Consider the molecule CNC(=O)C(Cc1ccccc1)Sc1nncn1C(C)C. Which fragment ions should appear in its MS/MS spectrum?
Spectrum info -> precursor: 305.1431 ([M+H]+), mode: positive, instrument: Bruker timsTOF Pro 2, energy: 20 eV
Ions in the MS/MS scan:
m/e | Rel. Int. | annotation
105.070 | 0.03 | C8H9+
131.049 | 0.02 | C9H7O+
134.097 | 0.07 | C9H12N+
144.060 | 0.02 | C5H10N3S+
162.092 | 0.07 | C10H12NO+
204.059 | 0.06 | C10H10N3S+
232.054 | 0.20 | C11H10N3OS+
246.106 | 0.02 | C13H16N3S+
263.096 | 0.02 | C12H15N4OS+
274.101 | 1.00 | C14H16N3OS+
276.099 | 0.07 | 
305.143 | 0.15 | C15H21N4OS+
Ion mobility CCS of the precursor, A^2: 167.9
